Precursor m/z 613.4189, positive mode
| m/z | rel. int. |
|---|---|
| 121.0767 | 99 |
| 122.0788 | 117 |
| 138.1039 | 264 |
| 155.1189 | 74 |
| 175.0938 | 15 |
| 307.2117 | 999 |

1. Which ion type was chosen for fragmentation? [2M+H]+
2. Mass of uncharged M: 306.2056
3. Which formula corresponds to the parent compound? C16H26N4O2
4. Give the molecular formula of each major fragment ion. 307.2117 C16H27N4O2+, 155.1189 C8H15N2O+, 138.1039 C7H12N3+, 121.0767 C7H9N2+
5. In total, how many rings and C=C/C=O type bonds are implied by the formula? 6
6. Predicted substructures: methoxy, urea, pyrazole
7. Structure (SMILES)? COCC1CCC(NC(=O)NC2CCCc3cn[nH]c32)CC1
8. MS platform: Bruker timsTOF Pro 2
9. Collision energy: stepped 20/40/60 eV
10. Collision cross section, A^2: 231.8
